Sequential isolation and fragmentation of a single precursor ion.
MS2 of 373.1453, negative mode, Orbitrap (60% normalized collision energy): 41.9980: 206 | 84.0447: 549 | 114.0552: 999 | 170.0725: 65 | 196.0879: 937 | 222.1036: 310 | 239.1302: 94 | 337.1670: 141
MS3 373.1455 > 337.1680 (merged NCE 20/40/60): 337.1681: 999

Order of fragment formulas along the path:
C16H23ClFN4O3- -(ClH)-> C16H22FN4O3-
Q: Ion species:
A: [M+Cl]-
Q: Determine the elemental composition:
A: C16H23FN4O3
Q: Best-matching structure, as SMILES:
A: CC(C)c1nc(N2CCN(C(=O)C3CCOC3)CC2)[nH]c(=O)c1F
